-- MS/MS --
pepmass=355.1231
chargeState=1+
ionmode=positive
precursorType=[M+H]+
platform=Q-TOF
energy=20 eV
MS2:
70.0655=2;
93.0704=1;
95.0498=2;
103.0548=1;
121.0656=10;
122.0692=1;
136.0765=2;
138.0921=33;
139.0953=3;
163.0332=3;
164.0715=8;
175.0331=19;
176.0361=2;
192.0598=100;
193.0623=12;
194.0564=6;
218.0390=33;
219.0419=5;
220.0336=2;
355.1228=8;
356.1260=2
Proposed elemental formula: C18H18N4O2S
Structural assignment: O=C(NCc1nnc(-c2ccccc2)s1)N1CCCC1c1ccco1
